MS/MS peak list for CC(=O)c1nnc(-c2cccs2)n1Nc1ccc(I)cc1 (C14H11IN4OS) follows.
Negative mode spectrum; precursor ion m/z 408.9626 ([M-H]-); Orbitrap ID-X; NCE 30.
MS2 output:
**tall** 126.9039 [I-] 242.9404 283.9310
